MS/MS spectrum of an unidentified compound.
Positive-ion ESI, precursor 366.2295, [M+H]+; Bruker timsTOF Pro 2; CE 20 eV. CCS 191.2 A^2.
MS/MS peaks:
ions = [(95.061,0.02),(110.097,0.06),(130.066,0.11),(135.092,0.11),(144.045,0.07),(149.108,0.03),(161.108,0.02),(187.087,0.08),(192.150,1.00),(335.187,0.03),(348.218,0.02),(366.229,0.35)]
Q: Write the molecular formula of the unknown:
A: C21H27N5O
Q: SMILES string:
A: CN(CC1CCCN(C)C1c1cnn(C)c1)C(=O)c1cccc2cc[nH]c12
Q: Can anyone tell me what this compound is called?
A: N-methyl-N-{[(2R,3S)-1-methyl-2-(1-methyl-1H-pyrazol-4-yl)piperidin-3-yl]methyl}-1H-indole-7-carboxamide
